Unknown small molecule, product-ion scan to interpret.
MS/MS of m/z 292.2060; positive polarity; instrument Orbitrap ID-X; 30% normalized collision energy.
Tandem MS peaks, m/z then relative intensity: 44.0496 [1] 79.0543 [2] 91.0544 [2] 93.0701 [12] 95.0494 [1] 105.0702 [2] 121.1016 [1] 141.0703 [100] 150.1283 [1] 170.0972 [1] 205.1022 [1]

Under [M+H]+, neutral M equals 292.2060 - 1.0073 = 291.1987 Da.
We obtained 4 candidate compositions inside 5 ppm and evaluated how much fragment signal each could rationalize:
C21H25N +0.1 ppm, 99%
C11H23F2N7 +1.5 ppm, 13%
C13H29N3O2S +2.3 ppm, 1%
C18H26FNO -3.8 ppm, 19%
Taking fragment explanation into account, C21H25N ranks highest (+0.1 ppm; RDBE 10).
Going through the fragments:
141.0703 C11H9+, loss of C10H17N
93.0701 C7H9+, loss of C14H17N
Product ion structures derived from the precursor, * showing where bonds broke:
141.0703 *Cc1cccc2ccccc12
Assigned: terbinafine / C21H25N / C(#CC=CCN(C)Cc1cccc2ccccc12)C(C)(C)C
A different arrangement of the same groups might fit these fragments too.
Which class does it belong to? Benzenoids / Naphthalenes
